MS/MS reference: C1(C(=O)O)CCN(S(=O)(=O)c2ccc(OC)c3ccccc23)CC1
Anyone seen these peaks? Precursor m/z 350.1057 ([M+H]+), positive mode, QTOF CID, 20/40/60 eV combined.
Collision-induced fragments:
BIG PEAKS, >30%	127.0548 / 157.0656 / 173.0606 / 221.0274
MID-SIZE PEAKS, 5-30%	112.0761 / 114.0468 / 128.0643 / 130.0420 / 142.0422 / 145.0655 / 332.0949 / 350.1061
SMALL PEAKS, <5%	82.0650 / 117.0703 / 223.0239 / 304.1002
